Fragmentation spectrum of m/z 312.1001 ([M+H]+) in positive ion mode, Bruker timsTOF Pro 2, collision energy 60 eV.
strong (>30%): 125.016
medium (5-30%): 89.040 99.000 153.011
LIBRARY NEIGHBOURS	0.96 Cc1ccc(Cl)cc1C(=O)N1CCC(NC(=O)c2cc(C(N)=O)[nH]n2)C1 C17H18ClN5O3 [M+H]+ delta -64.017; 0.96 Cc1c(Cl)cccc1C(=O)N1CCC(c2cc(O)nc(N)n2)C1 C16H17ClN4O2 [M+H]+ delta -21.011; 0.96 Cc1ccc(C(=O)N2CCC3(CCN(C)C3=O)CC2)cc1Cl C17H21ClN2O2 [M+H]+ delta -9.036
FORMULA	C15H18ClNO4
PRECURSOR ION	C15H19ClNO4+
DIAGNOSTIC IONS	125.016 = chlorobenzyl
SMILES	C1CC(CNC(=O)c2cccc(Cl)c2C)(C(=O)O)CCO1
